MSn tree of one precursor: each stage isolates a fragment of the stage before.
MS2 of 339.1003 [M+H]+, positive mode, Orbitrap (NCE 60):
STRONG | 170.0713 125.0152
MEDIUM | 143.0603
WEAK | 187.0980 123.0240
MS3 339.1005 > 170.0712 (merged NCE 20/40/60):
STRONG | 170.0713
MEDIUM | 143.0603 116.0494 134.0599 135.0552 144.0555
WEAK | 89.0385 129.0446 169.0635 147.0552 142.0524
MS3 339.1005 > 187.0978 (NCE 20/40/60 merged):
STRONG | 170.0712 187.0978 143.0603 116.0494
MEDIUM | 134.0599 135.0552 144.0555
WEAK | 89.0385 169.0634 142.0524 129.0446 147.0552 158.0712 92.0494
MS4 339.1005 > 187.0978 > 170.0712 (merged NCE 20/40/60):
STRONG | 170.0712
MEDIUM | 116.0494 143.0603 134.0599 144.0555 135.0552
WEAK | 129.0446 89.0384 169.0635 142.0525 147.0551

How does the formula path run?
C18H16ClN4O+ -(C8H8ClNO)-> C10H8N3+
C18H16ClN4O+ -(C8H5ClO)-> C10H11N4+ -(H3N)-> C10H8N3+
Molecular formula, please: C18H15ClN4O. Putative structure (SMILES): n1ccnc(-c2cccnc2)c1CNC(=O)Cc1ccc(Cl)cc1.
